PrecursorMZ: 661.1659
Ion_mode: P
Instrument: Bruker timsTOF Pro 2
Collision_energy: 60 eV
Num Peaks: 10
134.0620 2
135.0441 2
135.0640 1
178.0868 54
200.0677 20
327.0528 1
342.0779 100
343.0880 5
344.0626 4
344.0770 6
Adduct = [2M+Na]+
Neutral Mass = 319.0878
Formula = C16H17NO4S
Smiles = N(CCS(=O)(=O)c1ccccc1)C(=O)c1ccccc1OC
Name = N-[2-(benzenesulfonyl)ethyl]-2-methoxybenzamide
